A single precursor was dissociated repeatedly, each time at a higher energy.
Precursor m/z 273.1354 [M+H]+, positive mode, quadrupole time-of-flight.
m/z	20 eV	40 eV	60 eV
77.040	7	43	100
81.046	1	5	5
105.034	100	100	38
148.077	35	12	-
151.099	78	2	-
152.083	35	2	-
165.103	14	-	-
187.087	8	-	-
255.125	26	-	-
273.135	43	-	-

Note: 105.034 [C7H5O+] is the top peak at low CE, replaced by 77.040 [C6H5+] once the energy is high.
{"fragments": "255.125 C14H15N4O+, 165.103 C9H13N2O+, 152.083 C7H10N3O+, 151.099 C7H11N4+, 148.077 C9H10NO+, 105.034 C7H5O+, 77.040 C6H5+", "formula": "C14H16N4O2", "smiles": "O=C(Cn1cccn1)NCCNC(=O)c1ccccc1"}
